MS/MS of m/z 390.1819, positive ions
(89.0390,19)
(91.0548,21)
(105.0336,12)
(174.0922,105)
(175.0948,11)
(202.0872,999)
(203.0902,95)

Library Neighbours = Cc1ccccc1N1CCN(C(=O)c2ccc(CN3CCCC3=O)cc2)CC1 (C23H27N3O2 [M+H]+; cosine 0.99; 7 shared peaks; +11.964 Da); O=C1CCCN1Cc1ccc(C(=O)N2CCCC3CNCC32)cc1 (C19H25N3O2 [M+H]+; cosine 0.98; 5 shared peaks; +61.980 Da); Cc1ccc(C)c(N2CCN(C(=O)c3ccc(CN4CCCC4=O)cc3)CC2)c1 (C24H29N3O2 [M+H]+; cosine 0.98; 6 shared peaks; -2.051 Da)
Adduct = [M+H]+
Candidate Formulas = C23H23N3O3 (+1.8 ppm), C14H33FN3O2PS2 (+2.7 ppm), C14H30F2N3O3PS (+8.4 ppm), C16H30ClF2NO5 (-8.8 ppm); 93 CHNOPSFCl formulas within 10 ppm
Formula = C23H23N3O3
Smiles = O=C1CCCN1Cc1ccc(C(=O)N2CCC3(C2)C(=O)Nc2ccccc23)cc1
Instrument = Bruker timsTOF Pro 2
Collision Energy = 40 eV
Ccs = 201.8
